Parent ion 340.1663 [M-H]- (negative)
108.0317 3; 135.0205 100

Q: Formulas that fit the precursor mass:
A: C19H23N3O3 (-1.1 ppm), C15H27F3NO2P (+1.2 ppm), C13H24N7O2P (+2.0 ppm), C14H26F3N3OS (-3.8 ppm), C9H21F6N7 (-7.9 ppm); 43 CHNOPSFCl formulas within 10 ppm
Q: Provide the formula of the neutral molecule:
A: C19H23N3O3
Q: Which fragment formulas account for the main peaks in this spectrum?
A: 135.0205 C6H3N2O2-; 108.0317 C5H4N2O-
Q: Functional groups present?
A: alcohol; urea; benzene ring; pyridine; pyrrolidine
Q: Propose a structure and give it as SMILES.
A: CC1CN(C(=O)Nc2ccnc(OCc3ccccc3)c2)CC1CO
Q: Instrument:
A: Bruker timsTOF Pro 2
Q: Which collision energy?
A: 40 eV
Q: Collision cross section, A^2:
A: 216.5
